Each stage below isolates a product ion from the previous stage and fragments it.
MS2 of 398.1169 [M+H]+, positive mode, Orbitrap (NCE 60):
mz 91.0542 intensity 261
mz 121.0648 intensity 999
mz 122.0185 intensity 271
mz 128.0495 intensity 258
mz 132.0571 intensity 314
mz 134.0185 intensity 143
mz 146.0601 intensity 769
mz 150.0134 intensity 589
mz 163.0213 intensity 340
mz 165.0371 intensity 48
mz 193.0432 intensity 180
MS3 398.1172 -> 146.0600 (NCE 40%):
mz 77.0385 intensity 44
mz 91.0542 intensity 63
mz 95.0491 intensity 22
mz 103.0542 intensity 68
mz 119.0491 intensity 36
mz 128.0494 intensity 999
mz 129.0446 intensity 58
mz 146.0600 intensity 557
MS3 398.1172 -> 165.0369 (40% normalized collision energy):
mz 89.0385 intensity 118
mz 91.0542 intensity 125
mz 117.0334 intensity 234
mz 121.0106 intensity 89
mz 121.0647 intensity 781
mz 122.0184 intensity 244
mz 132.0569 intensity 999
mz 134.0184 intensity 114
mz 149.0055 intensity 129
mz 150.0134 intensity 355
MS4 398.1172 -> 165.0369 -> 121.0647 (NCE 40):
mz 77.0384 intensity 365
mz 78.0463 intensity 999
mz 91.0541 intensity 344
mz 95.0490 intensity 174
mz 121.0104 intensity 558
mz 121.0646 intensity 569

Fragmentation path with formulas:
C20H20N3O4S+ -(C11H12N2O3S)-> C9H8NO+
FORMULA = C20H19N3O4S
SMILES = COC(=O)C(Cc1ccccc1)NC(=O)c1snnc1-c1ccc(OC)cc1
